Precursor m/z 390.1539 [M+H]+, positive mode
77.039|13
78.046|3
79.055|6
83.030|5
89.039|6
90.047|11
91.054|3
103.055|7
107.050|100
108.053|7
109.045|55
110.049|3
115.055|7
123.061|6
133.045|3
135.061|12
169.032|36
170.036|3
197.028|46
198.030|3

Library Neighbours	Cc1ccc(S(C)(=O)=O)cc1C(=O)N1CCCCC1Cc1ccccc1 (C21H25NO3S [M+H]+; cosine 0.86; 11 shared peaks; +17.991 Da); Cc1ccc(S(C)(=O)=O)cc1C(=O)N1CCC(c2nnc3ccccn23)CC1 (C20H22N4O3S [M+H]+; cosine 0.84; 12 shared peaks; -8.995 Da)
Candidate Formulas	C21H24FNO3S (+1.4 ppm), C13H28NO10P (+4.0 ppm), C15H24ClF4N3O2 (-6.9 ppm), C15H22F2N5O3P (+9.7 ppm); 101 CHNOPSFCl formulas within 10 ppm
Formula	C21H24FNO3S
Fragments	197.028 C9H9O3S+, 169.032 C8H9O2S+, 109.045 C7H6F+, 107.050 C7H7O+, 77.039 C6H5+
Diagnostic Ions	109.045 = fluorobenzyl; 77.039 = phenyl
Smiles	Cc1ccc(S(C)(=O)=O)cc1C(=O)N1CCCC1(C)Cc1ccccc1F
Name	2-[(2-fluorophenyl)methyl]-1-(5-methanesulfonyl-2-methylbenzoyl)-2-methylpyrrolidine
Instrument	Bruker timsTOF Pro 2
Collision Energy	60 eV
Ccs	187.9
